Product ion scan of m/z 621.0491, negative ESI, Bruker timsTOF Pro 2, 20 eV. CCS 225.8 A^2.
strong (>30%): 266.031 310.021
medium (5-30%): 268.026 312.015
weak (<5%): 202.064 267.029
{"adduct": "[2M-H]-", "formula": "C13H13NO4S2", "rdbe": "8"}
